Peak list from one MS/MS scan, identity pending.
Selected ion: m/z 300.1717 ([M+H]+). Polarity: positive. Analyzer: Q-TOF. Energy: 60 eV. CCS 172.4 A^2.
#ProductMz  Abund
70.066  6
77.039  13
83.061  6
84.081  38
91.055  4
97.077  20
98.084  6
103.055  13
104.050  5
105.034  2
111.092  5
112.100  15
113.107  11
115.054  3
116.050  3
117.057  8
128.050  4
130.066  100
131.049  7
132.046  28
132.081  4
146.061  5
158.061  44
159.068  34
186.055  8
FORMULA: C17H21N3O2
GROUPS: amide, secondary amine, benzene ring, pyridine, piperazine
SMILES: c1(=O)ccn(CC(=O)N2CC(C)NC(C)C2)c2ccccc12
